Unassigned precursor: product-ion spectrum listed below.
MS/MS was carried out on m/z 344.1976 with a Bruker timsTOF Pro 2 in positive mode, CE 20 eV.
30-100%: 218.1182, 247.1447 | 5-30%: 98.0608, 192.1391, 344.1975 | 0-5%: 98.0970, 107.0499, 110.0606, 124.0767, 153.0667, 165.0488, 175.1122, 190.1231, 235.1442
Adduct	[M+H]+
Neutral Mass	343.1896
Fragments	247.1447 C14H19N2O2+, 235.1442 C13H19N2O2+, 218.1182 C13H16NO2+, 192.1391 C12H18NO+, 98.0608 C5H8NO+
Formula	C19H25N3O3
Smiles	Cc1noc(C)c1CNC(=O)N1CCC(COc2ccccc2)CC1
